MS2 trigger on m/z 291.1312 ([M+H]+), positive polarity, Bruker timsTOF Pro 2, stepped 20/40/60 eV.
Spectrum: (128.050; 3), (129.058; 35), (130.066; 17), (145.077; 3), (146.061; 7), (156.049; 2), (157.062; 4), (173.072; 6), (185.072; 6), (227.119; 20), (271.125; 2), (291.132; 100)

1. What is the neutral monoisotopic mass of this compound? 290.1231
2. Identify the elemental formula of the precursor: C16H17F2N2O+
3. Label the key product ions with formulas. 227.119 C14H15N2O+; 185.072 C11H9N2O+; 173.072 C10H9N2O+; 130.066 C9H8N+; 129.058 C6H8FNO+
4. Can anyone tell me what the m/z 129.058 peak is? C6H8FNO+
5. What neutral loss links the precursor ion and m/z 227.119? C2H2F2
6. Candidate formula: C16H16F2N2O
7. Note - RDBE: 9
8. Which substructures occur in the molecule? amide, benzene ring, pyridine
9. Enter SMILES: O=C(NCCC1CC(F)(F)C1)c1ccnc2ccccc12
